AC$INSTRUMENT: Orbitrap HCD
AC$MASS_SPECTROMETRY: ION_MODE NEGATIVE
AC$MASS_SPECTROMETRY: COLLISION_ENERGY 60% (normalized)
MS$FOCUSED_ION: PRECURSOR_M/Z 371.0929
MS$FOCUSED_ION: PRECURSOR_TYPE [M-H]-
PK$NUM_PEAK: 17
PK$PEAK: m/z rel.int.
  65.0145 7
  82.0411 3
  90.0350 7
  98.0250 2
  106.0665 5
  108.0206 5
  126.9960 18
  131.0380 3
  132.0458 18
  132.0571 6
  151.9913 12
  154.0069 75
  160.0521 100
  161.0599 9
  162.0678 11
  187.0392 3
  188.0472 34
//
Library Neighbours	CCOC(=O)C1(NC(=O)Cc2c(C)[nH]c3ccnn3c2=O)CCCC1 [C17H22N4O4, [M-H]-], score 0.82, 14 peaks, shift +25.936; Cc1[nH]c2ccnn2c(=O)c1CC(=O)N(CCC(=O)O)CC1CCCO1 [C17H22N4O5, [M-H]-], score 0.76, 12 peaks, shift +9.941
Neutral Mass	372.0989
Formula	C18H17ClN4O3
Fragments	188.0472 C9H6N3O2-, 160.0521 C8H6N3O-, 154.0069 C7H5ClNO-, 132.0458 C8H6NO-, 126.9960 C6H4ClO-
Groups	amide, benzene ring, pyrazole, pyrimidine, aryl chloride
Smiles	c1(Cl)cccc2c1OCCC2NC(=O)Cc1c(C)nc2cc[nH]n2c1=O
